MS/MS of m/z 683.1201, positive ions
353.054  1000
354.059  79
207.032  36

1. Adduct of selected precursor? [2M+Na]+
2. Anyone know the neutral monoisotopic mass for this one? 330.0650
3. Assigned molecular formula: C14H13F3N2O2S
4. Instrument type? Bruker timsTOF Pro 2
5. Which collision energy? 60 eV
6. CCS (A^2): 236.4
